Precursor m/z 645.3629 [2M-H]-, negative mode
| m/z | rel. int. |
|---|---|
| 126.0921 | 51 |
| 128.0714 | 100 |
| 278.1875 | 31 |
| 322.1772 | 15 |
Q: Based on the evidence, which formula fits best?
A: C16H25N3O4
Q: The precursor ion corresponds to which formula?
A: C32H49N6O8-
Q: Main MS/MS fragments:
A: 278.1875 C15H24N3O2-; 128.0714 C6H10NO2-; 126.0921 C7H12NO-
Q: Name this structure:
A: 2-{1-[4-(3-tert-butyl-1,2,4-oxadiazol-5-yl)butanoyl]pyrrolidin-2-yl}acetic acid
Q: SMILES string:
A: n1c(C(C)(C)C)noc1CCCC(=O)N1CCCC1CC(=O)O
Q: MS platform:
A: Bruker timsTOF Pro 2
Q: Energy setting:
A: 60 eV
Q: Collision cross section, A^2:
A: 259.6
